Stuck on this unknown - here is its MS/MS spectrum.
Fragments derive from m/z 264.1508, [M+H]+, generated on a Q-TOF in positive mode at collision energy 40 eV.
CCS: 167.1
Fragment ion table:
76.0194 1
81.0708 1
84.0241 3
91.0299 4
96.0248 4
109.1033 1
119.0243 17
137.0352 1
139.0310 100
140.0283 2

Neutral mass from [M+H]+: 264.1508 - 1.0073 = 263.1435 Da.
Within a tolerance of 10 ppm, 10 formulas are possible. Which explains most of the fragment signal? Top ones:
C14H18FN3O +0.5 ppm, 97%
C11H19F2N3O2 -3.8 ppm, 83%
C17H17N3 +4.8 ppm, 79%
C14H21N3S -8.0 ppm, 81%
We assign C14H18FN3O, which fits the MS/MS peaks best (+0.5 ppm; RDBE = 7).
Fragment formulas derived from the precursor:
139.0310 C6H4FN2O+, loss of C8H15N
119.0243 C6H3N2O+, loss of C8H16FN
96.0248 C5H3FN+, loss of C9H16N2O
Suggested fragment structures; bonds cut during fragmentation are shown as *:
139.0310 *C(=O)Nc1ccc(F)nc1
119.0243 *C(=O)Nc1ccc(*)nc1
96.0248 *c1ccc(F)nc1
Record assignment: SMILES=O=C(Nc1ccc(F)nc1)N1CC2(CCCCC2)C1; formula=C14H18FN3O
